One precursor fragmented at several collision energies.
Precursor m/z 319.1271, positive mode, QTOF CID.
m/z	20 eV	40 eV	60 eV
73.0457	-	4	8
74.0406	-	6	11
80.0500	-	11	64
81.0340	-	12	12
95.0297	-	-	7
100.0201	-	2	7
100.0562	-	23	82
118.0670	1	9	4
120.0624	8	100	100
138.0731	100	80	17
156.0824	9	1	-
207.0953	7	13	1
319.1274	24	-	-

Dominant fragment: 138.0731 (C5H10F2NO+) at low energy, 120.0624 (C5H8F2N+) at high energy.
{"adduct": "[M+H]+", "fragments": "207.0953 C8H13F2N2O2+; 138.0731 C5H10F2NO+; 120.0624 C5H8F2N+; 100.0562 C5H7FN+; 81.0340 C5H5O+; 74.0406 C3H5FN+", "formula": "C14H17F3N2O3", "smiles": "O=C(NCCOc1ccccc1F)N1CC(F)(F)CC1CO"}
